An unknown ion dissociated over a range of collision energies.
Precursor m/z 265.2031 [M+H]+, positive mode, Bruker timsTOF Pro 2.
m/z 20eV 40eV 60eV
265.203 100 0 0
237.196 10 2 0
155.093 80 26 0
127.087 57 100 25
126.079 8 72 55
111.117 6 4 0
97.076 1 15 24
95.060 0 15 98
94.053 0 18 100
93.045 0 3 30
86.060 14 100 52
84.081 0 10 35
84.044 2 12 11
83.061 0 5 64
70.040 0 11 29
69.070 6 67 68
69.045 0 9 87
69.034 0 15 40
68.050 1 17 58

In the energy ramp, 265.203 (C14H25N4O+) starts as the base peak and 94.053 (C5H6N2+) ends as it.
1. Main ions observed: 155.093 C6H11N4O+; 94.053 C5H6N2+; 93.045 C5H5N2+; 86.060 C4H8NO+; 84.081 C5H10N+; 84.044 C4H6NO+; 70.040 C2H4N3+; 69.070 C5H9+
2. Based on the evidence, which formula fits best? C14H24N4O
3. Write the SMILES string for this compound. n1nccn1C1COCC1NC1CCCC(C)(C)C1
